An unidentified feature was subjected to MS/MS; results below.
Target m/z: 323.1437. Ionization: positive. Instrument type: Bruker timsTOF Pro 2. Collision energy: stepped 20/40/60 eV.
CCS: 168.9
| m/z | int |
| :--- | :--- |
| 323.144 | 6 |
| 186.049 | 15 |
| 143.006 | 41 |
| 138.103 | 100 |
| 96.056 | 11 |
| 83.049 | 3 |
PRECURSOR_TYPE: [M+H]+. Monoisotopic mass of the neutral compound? 322.1361. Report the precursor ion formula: C16H21ClFN4+. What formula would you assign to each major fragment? 186.049 C9H10ClFN+; 143.006 C7H5ClF+; 138.103 C7H12N3+; 96.056 C4H6N3+; 83.049 C3H5N3+. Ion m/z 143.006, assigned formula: C7H5ClF+. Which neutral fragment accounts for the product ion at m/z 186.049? C7H11N3. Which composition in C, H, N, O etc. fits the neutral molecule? C16H20ClFN4. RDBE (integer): 8. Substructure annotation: secondary amine, benzene ring, aryl fluoride, aryl chloride. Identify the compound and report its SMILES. Fc1cccc(Cl)c1CNC(C)c1nnc2n1CCCCC2.
